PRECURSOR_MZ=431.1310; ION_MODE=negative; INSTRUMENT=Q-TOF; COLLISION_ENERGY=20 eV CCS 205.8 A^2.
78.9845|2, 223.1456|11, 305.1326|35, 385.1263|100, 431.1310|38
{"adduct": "[M+HCOO]-", "formula": "C17H26N2O4S2", "rdbe": "6", "smiles": "C1CC(NC(=O)NCc2ccc(S(C)(=O)=O)s2)CCC12CCOCC2"}
